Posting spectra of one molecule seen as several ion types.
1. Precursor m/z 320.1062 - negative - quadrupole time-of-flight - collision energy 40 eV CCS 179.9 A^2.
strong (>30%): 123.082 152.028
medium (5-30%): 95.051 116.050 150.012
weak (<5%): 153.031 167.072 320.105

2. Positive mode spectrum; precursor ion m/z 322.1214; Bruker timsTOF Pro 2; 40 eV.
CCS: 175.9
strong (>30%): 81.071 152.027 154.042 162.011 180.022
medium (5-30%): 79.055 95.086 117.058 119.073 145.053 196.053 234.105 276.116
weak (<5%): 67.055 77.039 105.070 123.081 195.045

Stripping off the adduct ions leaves 321.1135 from 320.1062 as [M-H]-; 321.1141 from 322.1214 as [M+H]+.
Question: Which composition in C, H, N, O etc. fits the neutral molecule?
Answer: C17H20ClNO3
Question: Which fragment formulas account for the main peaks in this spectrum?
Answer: from the [M+H]+ precursor, 180.022 C9H7ClNO+; 162.011 C9H5ClN+; 154.042 C8H9ClN+; 152.027 C8H7ClN+; 81.071 C6H9+
Question: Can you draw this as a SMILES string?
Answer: O=C(O)C1CCC(CC(=O)N2CCc3cc(Cl)ccc32)CC1
